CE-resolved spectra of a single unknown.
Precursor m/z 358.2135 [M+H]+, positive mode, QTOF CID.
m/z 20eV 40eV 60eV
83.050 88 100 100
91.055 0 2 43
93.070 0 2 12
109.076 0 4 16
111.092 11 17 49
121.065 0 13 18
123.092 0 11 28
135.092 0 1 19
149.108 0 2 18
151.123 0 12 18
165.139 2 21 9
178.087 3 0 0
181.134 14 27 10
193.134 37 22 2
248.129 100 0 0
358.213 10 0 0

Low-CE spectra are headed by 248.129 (C14H18NO3+); high-CE spectra are headed by 83.050 (C5H7O+).
1. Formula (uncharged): C20H27N3O3
2. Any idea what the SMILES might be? Cc1ccc(OCC(=O)NCC2CCOC2c2c(C)nn(C)c2C)cc1
